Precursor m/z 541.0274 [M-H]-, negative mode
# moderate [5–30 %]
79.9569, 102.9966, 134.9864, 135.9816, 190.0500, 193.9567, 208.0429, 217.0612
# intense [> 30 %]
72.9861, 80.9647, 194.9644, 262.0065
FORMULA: C18H18N6O8S3
RDBE: 13
SMILES: O=C(O)C1=C(CSc2nnnn2CS(=O)(=O)O)CSC2C(NC(=O)C(O)c3ccccc3)C(=O)N12
NAME: Cefonicid
INSTRUMENT: Orbitrap ID-X
COLLISION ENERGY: NCE 30
